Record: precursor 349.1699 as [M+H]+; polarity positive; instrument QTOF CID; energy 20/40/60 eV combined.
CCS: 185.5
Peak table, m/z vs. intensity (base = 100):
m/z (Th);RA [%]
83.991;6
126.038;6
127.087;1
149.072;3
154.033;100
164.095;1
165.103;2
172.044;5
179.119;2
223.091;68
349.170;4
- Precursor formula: C17H25N4O2S+
- Fragment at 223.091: C11H15N2OS+
- Molecular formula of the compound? C17H24N4O2S
- What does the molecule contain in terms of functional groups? amide, methoxy, pyrrolidine, pyrazole, thiazole
- Identify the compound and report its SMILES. COc1c(C2CCCN2C(=O)c2csc(C(C)C)n2)c(C)nn1C
